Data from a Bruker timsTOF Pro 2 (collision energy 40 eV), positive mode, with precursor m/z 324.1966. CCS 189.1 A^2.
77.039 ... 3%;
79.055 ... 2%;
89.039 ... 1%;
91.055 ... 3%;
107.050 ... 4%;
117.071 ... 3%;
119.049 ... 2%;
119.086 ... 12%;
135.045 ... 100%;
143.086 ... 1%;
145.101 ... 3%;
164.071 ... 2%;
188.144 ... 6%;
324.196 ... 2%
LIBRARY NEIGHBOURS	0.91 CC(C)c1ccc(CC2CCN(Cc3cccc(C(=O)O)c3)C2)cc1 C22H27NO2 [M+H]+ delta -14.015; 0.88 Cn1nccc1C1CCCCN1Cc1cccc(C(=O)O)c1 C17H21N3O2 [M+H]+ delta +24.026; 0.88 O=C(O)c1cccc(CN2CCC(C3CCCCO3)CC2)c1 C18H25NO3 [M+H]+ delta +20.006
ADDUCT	[M+H]+
FORMULA	C21H25NO2
FRAGMENTS	188.144 C13H18N+; 135.045 C8H7O2+; 119.086 C9H11+; 117.071 C9H9+; 107.050 C7H7O+
SMILES	CCc1ccc(C2CCCN(Cc3cccc(C(=O)O)c3)C2)cc1
